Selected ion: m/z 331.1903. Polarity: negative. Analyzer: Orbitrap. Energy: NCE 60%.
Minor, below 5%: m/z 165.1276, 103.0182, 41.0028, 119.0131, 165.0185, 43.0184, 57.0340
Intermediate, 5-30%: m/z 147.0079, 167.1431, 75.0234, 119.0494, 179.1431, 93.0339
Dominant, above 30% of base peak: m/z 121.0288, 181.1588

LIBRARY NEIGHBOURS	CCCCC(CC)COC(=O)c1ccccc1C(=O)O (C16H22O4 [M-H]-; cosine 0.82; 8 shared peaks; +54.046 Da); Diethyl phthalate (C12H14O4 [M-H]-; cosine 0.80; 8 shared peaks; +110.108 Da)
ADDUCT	[M-H]-
FORMULA	C20H28O4
RDBE	7
GROUPS	carboxylic acid, ester, benzene ring
SMILES	CCCCC1CCC(C(C)OC(=O)c2ccccc2C(=O)O)CC1
